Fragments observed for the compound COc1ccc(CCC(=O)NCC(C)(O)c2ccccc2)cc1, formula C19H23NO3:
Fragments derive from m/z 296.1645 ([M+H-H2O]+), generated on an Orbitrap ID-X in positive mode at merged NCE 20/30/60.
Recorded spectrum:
56.0492	4	C3H6N+
91.0538	3	C7H7+
115.0538	7	C9H7+
117.0694	30	C9H9+
121.0644	48	C8H9O+
134.0960	100	C9H12N+
296.1646	15	C19H22NO2+
